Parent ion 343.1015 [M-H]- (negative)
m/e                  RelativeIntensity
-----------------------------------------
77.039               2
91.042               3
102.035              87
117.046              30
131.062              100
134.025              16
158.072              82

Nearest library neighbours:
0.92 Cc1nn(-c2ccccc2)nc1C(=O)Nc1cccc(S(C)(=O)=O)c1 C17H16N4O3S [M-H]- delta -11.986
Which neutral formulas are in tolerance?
C11H19ClF6N2O (-0.7 ppm), C17H14F2N4O2 (+0.9 ppm), C19H18ClFN2O (-1.1 ppm), C13H26Cl2N2O2S (-1.2 ppm), C12H23ClFN2O4P (+5.7 ppm); 88 CHNOPSFCl formulas within 10 ppm
Which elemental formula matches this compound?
C17H14F2N4O2
Structure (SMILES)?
Cc1nn(-c2ccccc2)nc1C(=O)Nc1ccc(OC(F)F)cc1
Which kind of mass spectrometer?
Bruker timsTOF Pro 2
CE:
40 eV
Collision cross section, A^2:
184.5
